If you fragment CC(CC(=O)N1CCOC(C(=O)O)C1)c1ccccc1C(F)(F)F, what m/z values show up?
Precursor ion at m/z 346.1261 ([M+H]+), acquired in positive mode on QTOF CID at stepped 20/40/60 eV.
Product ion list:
{"peakList": [[86.0609, 6], [103.0551, 3], [127.0548, 3], [129.0714, 6], [130.0508, 5], [130.0643, 2], [131.0501, 3], [132.0665, 12], [133.0454, 10], [146.0540, 3], [147.0616, 5], [153.0524, 9], [159.0429, 9], [173.0574, 6], [220.1150, 3], [306.1127, 5], [326.1204, 100], [346.1258, 9]]}
